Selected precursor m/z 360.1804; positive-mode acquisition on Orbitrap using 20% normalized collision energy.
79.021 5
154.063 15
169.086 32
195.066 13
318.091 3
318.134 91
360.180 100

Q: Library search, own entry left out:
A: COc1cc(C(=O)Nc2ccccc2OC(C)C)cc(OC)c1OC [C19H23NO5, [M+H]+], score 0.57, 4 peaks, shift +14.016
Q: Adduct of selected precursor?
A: [M+H]+
Q: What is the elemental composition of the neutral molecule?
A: C20H25NO5
Q: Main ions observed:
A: 318.134 C17H20NO5+, 169.086 C9H13O3+, 154.063 C8H10O3+
Q: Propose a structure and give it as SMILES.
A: COc1cc(C(=O)Nc2cc(C)c(O)cc2C(C)C)cc(OC)c1OC
